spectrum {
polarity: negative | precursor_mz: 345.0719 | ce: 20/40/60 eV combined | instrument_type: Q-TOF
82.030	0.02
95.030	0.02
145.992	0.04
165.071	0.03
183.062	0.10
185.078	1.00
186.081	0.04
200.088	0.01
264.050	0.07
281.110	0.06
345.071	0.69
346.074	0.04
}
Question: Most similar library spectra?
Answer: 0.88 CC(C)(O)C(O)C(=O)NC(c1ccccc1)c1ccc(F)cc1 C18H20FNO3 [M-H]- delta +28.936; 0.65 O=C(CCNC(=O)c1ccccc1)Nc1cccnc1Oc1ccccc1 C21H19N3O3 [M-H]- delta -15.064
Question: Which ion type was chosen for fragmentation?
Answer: [M-H]-
Question: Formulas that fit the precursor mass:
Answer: C17H15FN2O3S (+1.3 ppm), C9H16F2N4O6S (+9.6 ppm), C15H23O3PS2 (-10.0 ppm); 113 CHNOPSFCl formulas within 10 ppm
Question: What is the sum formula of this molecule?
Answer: C17H15FN2O3S
Question: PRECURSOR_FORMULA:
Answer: C17H14FN2O3S-
Question: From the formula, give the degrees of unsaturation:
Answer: 11
Question: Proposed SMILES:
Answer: c1conc1CS(=O)(=O)NC(c1ccccc1)c1cccc(F)c1
